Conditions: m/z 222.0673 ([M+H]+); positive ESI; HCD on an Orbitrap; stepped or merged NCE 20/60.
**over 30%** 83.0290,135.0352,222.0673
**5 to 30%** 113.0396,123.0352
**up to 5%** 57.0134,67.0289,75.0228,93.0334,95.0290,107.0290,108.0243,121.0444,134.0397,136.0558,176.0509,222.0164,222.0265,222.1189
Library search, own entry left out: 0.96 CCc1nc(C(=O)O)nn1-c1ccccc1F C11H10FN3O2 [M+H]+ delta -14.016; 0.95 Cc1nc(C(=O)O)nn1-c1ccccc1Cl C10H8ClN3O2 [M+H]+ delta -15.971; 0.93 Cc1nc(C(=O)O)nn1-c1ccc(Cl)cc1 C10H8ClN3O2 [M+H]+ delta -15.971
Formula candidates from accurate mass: C10H8FN3O2 (-0.1 ppm), C11H12NO2P (-2.5 ppm), C5H9ClFN7 (+3.7 ppm), C5H11F4N3S (-4.3 ppm); 6 CHNOPSFCl formulas within 5 ppm
Which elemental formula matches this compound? C10H8FN3O2
What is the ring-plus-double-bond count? 8
Report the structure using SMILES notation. Cc1nc(C(=O)O)nn1-c1ccc(F)cc1
